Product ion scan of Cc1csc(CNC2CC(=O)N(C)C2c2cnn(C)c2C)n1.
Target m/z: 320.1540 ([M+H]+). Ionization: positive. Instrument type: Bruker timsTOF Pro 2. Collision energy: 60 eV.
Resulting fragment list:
m/z;rel_int;annotation
112.022;100;C5H6NS+
109.077;89;C6H9N2+
133.077;60;C8H9N2+
148.088;32;C8H10N3+
100.022;28;C4H6NS+
72.004;24;
121.077;19;C7H9N2+
135.092;17;C8H11N2+
70.996;16;
119.061;14;C7H7N2+
123.093;12;C7H11N2+
106.065;12;C7H8N+
85.012;11;
112.064;10;
150.103;10;C8H12N3+
161.072;9;C9H9N2O+
107.061;9;C6H7N2+
83.062;9;C4H7N2+
118.053;8;C7H6N2+
164.120;7;C9H14N3+
Ion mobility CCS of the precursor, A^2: 175.9
